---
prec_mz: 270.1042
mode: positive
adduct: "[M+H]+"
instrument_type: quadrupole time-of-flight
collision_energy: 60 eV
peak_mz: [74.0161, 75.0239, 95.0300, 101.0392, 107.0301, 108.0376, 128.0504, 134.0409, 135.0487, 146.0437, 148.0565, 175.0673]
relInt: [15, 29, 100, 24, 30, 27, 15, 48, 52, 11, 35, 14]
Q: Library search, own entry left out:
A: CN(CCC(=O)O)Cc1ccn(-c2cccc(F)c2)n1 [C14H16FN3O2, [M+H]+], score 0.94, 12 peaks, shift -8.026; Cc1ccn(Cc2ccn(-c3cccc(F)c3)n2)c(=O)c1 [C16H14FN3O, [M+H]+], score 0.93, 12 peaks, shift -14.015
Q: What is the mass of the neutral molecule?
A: 269.0964
Q: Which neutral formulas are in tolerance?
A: C15H12FN3O (+1.8 ppm), C7H19N5O2S2 (-4.1 ppm), C14H17ClFNO (-5.0 ppm), C15H15N3S (-6.5 ppm), C10H15N5O2S (+8.5 ppm); 21 CHNOPSFCl formulas within 10 ppm
Q: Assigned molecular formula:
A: C15H12FN3O
Q: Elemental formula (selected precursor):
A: C15H13FN3O+
Q: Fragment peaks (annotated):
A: 175.0673 C10H8FN2+, 95.0300 C6H4F+
Q: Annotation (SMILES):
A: c1ccc(-n2ccc(Cn3ccccc3=O)n2)cc1F
Q: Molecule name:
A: 1-{[1-(3-fluorophenyl)-1H-pyrazol-3-yl]methyl}-1,2-dihydropyridin-2-one
